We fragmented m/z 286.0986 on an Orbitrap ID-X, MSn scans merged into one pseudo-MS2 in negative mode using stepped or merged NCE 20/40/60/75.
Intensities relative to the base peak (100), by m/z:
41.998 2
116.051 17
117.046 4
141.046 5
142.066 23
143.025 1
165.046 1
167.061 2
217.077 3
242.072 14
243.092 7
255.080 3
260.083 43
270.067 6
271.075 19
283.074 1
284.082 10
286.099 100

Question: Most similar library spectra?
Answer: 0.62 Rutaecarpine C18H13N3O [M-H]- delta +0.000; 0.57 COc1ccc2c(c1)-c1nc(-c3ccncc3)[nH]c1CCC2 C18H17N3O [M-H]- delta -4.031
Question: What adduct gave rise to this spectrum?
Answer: [M-H]-
Question: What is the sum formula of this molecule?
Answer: C18H13N3O
Question: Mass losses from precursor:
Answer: C2H2 (acetylene) to 260.083
Question: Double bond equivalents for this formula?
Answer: 14
Question: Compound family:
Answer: Organoheterocyclic compounds / Indoles and derivatives
Question: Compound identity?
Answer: Parvine
Question: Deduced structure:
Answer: n12c(cc3ccncc3c1=O)-c1[nH]c3ccccc3c1CC2
Question: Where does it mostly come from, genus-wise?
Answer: Sarcocephalus
